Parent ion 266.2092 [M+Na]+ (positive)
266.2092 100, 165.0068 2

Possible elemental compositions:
C14H29NO2 (+0.6 ppm)
Anyone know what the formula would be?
C14H29NO2
Which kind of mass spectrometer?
Orbitrap ID-X
CE:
NCE 20%
